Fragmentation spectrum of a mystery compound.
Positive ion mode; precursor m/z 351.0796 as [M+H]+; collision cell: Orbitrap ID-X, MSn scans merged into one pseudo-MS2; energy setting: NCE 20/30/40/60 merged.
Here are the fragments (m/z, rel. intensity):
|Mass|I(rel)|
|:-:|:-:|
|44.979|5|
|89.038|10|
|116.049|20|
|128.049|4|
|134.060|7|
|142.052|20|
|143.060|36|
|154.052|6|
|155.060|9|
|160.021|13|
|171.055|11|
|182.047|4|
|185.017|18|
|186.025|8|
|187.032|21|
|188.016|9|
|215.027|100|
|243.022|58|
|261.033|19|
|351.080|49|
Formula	C19H14N2O3S
Smiles	Cc1cccc(OC(=O)c2sc3nc(-c4ccco4)ccc3c2N)c1
